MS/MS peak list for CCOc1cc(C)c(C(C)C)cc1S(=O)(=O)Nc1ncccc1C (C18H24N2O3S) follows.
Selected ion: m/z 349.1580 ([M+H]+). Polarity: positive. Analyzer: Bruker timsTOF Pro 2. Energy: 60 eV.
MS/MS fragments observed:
'77.040' '18' (C6H5+)
'79.055' '19'
'80.051' '9' (C5H6N+)
'91.055' '62' (C7H7+)
'103.055' '11' (C8H7+)
'105.071' '100' (C8H9+)
'107.062' '8' (C6H7N2+)
'107.087' '11' (C8H11+)
'108.069' '25' (C6H8N2+)
'109.071' '16'
'115.055' '28' (C9H7+)
'117.071' '16' (C9H9+)
'119.086' '16' (C9H11+)
'120.094' '22' (C9H12+)
'121.065' '11'
'133.066' '58' (C9H9O+)
'134.073' '28' (C9H10O+)
'135.081' '30' (C9H11O+)
'165.038' '10' (C9H9OS+)
'182.041' '29' (C9H10O2S+)
Ion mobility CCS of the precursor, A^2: 184.0
